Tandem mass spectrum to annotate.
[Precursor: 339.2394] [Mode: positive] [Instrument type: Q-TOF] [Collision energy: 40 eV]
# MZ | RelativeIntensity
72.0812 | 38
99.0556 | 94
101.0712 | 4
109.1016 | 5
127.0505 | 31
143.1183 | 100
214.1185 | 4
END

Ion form [M+H]+; neutral M computed as 339.2394 - 1.0073 = 338.2321.
18 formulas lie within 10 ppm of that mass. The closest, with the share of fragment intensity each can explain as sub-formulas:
C17H30N4O3 +1.0 ppm, 99%
C10H30N10OS -1.0 ppm, 87%
C11H31N8O2P +4.0 ppm, 89%
C13H26N10O +8.9 ppm, 87%
Most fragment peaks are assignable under C17H30N4O3, so it is kept (+1.0 ppm, RDBE 5).
Going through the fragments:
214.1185 C9H16N3O3+, loss of C8H15N
143.1183 C7H15N2O+, loss of C10H16N2O2
127.0505 C5H7N2O2+, loss of C12H24N2O
109.1016 C8H13+, loss of C9H18N4O3
101.0712 C4H9N2O+, loss of C13H22N2O2
99.0556 C4H7N2O+, loss of C13H24N2O2
72.0812 C4H10N+, loss of C13H21N3O3
Substructures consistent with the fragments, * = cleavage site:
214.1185 *C(=O)NC(=O)CN(C)CC(=O)NC(C)C
143.1183 *CN(C)CC(=O)NC(C)C
109.1016 *CCC1=CCCCC1
So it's CC(C)NC(=O)CN(C)CC(=O)NC(=O)NCCC1=CCCCC1, which fits C17H30N4O3.
